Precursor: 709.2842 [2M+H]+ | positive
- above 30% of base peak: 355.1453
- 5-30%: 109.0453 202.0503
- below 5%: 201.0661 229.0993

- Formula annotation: C20H19FN2O3
- Formula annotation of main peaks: 355.1453 C20H20FN2O3+, 202.0503 C11H8NO3+, 109.0453 C7H6F+
- Annotated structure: Fc1ccccc1CN(CC)C(=O)c1cccc(N2C(=O)CCC2=O)c1
- Which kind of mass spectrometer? Bruker timsTOF Pro 2
- CE: stepped 20/40/60 eV
- Collision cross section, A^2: 255.4
